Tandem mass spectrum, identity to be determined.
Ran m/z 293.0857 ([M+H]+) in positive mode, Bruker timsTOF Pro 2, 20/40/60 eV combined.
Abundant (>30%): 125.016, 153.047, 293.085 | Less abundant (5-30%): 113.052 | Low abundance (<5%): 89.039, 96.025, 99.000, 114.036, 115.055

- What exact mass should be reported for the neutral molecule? 292.0779
- Assign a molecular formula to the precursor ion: C15H15ClFN2O+
- Assign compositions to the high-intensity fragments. 113.052 C5H6FN2+
- What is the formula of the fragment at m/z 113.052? C5H6FN2+
- Which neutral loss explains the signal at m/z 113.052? C10H9ClO
- MolecularFormula: C15H14ClFN2O
- What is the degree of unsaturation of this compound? 9
- Detected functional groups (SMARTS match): amide; benzene ring; pyridine; aryl fluoride; aryl chloride
- Tentative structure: CC(C)(C(=O)Nc1ccncc1F)c1ccccc1Cl
